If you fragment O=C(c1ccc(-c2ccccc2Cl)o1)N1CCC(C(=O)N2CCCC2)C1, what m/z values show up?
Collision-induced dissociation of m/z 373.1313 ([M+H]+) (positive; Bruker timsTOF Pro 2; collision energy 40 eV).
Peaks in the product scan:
strong (>30%): 205.0056 [C11H6ClO2+] 149.0164 [C9H6Cl+] 98.0608 [C5H8NO+]
medium (5-30%): 195.1131 [C10H15N2O2+] 84.0820 [C5H10N+]
weak (<5%): 72.0819 [C4H10N+]
Collision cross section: 189.9
